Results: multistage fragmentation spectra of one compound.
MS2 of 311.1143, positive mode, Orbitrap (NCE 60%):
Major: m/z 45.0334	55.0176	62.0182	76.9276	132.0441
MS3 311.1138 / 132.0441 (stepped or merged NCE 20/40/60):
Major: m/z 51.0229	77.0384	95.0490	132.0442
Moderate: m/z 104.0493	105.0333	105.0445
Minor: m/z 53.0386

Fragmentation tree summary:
C16H15N4O3+, minus C8H9N3O2 gives C8H6NO+
Adduct: [M+H]+
Formula: C16H14N4O3
Smiles: COCC(=O)Nc1ccccc1-c1nc(-c2cccnc2)no1
